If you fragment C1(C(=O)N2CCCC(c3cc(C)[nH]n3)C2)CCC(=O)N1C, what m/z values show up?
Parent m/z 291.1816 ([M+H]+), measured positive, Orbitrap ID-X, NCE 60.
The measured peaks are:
high [over 30%]: 98.060 [C5H8NO+] | mid [5 to 30%]: 70.065 [C4H8N+], 97.076 [C5H9N2+], 166.134 [C9H16N3+] | low [up to 5%]: 42.034 [C2H4N+], 137.107 [C8H13N2+], 149.107 [C9H13N2+], 41.038 [C3H5+]
